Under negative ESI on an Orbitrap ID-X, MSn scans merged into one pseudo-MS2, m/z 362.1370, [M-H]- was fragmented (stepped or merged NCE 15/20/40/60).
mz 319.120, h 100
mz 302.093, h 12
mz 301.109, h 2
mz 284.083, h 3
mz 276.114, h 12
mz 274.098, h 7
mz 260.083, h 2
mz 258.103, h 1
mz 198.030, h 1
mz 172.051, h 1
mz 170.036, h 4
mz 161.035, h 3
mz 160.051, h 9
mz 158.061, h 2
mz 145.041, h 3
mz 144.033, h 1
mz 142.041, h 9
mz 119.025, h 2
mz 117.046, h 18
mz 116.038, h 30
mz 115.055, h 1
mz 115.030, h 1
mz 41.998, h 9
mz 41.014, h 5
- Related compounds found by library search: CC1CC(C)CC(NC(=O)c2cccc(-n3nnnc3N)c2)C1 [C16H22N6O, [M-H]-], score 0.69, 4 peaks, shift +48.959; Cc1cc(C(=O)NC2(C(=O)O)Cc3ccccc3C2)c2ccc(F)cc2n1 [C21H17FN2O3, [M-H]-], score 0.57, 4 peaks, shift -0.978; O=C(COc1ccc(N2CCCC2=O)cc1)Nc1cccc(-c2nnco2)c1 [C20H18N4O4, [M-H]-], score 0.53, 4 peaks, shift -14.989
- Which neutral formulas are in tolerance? C18H17N7O2 (-0.3 ppm), C15H26NO7P (-1.1 ppm), C15H21ClF3N5 (+1.4 ppm); 41 CHNOPSFCl formulas within 5 ppm
- So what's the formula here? C18H17N7O2
- Top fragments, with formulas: 145.041 C8H5N2O-, 41.998 CNO-, 41.014 CHN2-
- Which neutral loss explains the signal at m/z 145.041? C10H11N5O
- Which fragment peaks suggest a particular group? 41.998 = cyanate
- Inferred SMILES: c1(-n2nnnc2N)cccc(C(=O)N2Cc3ccccc3CC2C(N)=O)c1
